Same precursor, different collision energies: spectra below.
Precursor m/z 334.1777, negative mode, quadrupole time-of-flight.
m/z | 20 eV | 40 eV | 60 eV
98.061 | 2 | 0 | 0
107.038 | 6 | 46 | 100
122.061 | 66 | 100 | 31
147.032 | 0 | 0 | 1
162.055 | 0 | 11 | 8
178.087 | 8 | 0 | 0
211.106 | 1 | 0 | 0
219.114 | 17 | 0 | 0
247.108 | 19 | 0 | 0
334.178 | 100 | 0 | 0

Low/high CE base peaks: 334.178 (C17H24N3O4-) / 107.038 (C6H5NO-).
- Which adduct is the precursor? [M-H]-
- Annotated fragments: 247.108 C13H15N2O3-; 219.114 C12H15N2O2-; 162.055 C9H8NO2-; 122.061 C7H8NO-; 107.038 C6H5NO-
- Neutral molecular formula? C17H25N3O4
- Putative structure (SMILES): COc1cccc(NC(=O)C(C)N(C)CC(=O)N2CCOCC2)c1
